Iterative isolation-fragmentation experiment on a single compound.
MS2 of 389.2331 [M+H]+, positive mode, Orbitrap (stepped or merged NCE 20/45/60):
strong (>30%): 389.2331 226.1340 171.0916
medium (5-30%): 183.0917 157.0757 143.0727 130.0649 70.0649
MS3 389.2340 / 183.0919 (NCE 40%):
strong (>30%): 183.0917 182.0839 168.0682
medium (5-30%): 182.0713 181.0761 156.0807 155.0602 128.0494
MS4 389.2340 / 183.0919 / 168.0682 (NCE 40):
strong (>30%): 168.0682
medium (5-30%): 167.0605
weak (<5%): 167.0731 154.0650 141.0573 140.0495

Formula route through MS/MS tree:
C24H29N4O+, minus C12H18N2O gives C12H11N2+, minus CH3 gives C11H8N2+
{"formula": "C24H28N4O", "smiles": "C(=O)(CN1CCN(c2ccnc3ccccc23)CC1)Nc1c(C)cc(C)cc1C"}
